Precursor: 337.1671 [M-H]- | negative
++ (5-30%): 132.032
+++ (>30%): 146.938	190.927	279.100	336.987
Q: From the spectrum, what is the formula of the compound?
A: C19H22N4O2
Q: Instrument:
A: Orbitrap ID-X
Q: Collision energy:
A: NCE 15%
